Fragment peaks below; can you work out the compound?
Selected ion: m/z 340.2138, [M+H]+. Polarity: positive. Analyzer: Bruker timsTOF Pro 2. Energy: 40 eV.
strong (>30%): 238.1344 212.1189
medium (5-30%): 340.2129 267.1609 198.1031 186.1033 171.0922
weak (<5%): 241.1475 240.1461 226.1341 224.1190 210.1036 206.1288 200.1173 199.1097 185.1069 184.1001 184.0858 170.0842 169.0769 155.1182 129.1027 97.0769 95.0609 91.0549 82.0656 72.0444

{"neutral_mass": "339.2059", "precursor_ion": "C19H26N5O+", "fragments": "238.1344 C15H16N3+, 212.1189 C13H14N3+, 186.1033 C11H12N3+", "diagnostic_ions": "91.0549 = benzyl/tropylium", "formula": "C19H25N5O", "rdbe": "10", "groups": "amide, tertiary amine, aniline nitrogen, benzene ring, piperazine, pyrimidine", "smiles": "CCNC(=O)CN1CCN(c2ccnc(Cc3ccccc3)n2)CC1"}
